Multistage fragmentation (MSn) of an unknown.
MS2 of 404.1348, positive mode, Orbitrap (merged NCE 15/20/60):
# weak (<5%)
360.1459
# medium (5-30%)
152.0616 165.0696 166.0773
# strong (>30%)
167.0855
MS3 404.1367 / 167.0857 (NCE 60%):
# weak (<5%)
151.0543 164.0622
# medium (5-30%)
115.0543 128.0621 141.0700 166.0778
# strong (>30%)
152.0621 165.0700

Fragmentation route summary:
C21H18N5O4+, minus C8H7N5O4 gives C13H11+
Selected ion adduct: [M+H]+
Which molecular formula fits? C21H17N5O4
Please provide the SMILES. O=C(O)Cn1cnc2c(NC(=O)OC(c3ccccc3)c3ccccc3)ncnc21
